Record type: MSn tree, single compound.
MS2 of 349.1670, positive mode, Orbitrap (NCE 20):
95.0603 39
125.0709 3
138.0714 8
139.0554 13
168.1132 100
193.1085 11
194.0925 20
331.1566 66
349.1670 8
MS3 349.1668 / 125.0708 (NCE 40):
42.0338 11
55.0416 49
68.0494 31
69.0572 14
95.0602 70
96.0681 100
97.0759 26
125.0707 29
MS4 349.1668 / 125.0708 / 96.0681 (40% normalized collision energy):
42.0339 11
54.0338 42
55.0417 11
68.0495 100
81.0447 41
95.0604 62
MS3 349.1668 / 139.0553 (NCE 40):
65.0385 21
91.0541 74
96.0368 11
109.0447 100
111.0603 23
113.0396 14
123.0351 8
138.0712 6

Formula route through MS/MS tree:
C17H22FN4O3+, minus C11H13FN2O2 gives C6H9N2O+, minus CHO gives C5H8N2+
C17H22FN4O3+, minus C9H14N4O2 gives C8H8FO+
{"adduct": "[M+H]+", "formula": "C17H21FN4O3", "smiles": "Cn1cc(C2CN(C(=O)NCc3ccc(CO)c(F)c3)CCO2)cn1"}
